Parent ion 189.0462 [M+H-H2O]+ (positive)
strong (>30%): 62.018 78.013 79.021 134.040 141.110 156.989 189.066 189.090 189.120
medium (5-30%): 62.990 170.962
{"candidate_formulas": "C10H7FN2O2 (+1.6 ppm), C12H11ClO (-1.7 ppm), C5H10F4N2S (-2.9 ppm); 6 CHNOPSFCl formulas within 5 ppm", "formula": "C10H7FN2O2", "rdbe": "8", "smiles": "c1(C(=O)O)cc(-c2ccccc2F)n[nH]1", "instrument": "Orbitrap ID-X", "collision_energy": "20% (normalized)"}
